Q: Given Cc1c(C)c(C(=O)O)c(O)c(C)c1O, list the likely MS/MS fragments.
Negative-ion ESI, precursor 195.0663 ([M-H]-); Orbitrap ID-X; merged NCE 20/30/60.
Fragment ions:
m/z (Th)    Height (%)  annotation
===================================
55.0186     29
107.0866    2           C8H11-
133.0657    3           C9H9O-
136.0529    3           C8H8O2-
149.0606    3           C9H9O2-
151.0763    100         C9H11O2-
177.0555    10          C10H9O3-
195.0658    96          C10H11O4-
